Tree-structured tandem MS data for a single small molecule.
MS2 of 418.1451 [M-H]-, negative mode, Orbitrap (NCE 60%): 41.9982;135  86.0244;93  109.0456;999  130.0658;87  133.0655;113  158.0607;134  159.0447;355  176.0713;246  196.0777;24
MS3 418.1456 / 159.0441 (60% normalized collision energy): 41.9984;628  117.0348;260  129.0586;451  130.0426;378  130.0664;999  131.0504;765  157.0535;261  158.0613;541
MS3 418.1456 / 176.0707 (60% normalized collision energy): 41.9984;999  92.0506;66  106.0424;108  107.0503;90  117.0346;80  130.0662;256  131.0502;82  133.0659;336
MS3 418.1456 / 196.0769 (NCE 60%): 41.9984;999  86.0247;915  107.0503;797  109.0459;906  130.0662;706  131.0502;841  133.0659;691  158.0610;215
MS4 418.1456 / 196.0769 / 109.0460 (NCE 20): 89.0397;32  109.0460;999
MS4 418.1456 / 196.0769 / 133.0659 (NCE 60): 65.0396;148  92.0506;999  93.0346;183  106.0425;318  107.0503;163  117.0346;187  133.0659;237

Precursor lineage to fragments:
C25H21FNO4-, minus C15H14FNO2 gives C10H7O2-
C25H21FNO4-, minus C15H11FO2 gives C10H10NO2-
Q: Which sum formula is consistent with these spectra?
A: C25H22FNO4
Q: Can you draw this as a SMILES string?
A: CC(Cc1ccccc1F)(NC(=O)OCC1c2ccccc2-c2ccccc21)C(=O)O
